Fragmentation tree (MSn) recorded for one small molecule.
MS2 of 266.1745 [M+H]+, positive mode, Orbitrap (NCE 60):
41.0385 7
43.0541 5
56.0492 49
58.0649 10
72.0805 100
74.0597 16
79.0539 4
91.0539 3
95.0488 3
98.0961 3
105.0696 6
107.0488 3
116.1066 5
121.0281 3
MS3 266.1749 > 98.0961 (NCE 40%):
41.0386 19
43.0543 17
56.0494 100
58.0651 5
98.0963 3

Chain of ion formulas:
C15H24NO3+ -(C9H12O3)-> C6H12N+
Formula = C15H23NO3
Smiles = C=CCOc1ccccc1OCC(O)CNC(C)C
Name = oxprenolol
